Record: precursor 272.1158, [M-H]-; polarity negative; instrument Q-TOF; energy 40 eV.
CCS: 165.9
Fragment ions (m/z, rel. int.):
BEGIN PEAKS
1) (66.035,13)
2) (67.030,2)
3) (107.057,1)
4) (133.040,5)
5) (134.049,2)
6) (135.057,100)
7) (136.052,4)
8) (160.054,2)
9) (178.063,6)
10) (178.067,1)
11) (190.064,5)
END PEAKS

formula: C13H15N5O2
smiles: O=C(NCCc1ncc[nH]1)c1cc(=O)[nH]c(C2CC2)n1
